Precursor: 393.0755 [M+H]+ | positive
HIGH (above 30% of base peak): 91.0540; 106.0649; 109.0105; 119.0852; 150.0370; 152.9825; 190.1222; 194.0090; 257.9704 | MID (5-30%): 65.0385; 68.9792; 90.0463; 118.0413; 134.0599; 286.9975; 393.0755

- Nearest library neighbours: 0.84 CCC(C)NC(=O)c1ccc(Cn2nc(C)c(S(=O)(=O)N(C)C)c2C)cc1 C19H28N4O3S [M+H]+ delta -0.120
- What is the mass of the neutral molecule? 392.0687
- What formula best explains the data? C18H20N2O2S3
- Assign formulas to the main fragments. 257.9704 C9H8NO2S3+, 194.0090 C9H8NS2+, 119.0852 C9H11+
- Are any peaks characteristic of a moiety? 91.0540 = benzyl/tropylium
- What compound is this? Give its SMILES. Cc1ccc(C)c(CNS(=O)(=O)c2cc(-c3csc(C)n3)sc2C)c1
- MS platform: Orbitrap ID-X, MSn scans merged into one pseudo-MS2
- Energy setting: NCE 20/30/40/60 merged
